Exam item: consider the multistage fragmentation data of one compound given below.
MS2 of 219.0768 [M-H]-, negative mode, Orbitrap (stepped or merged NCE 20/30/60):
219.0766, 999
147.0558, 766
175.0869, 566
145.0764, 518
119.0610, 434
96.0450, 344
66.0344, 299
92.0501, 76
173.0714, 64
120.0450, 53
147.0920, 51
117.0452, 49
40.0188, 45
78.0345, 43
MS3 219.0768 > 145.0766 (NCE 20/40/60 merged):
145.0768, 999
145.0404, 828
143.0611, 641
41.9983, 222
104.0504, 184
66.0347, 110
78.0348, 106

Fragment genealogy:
C11H11N2O3- -(C2H2O3)-> C9H9N2-
Best-fit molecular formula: C11H12N2O3. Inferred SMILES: n1ccc(C(=O)N2CCCC2C(=O)O)cc1.
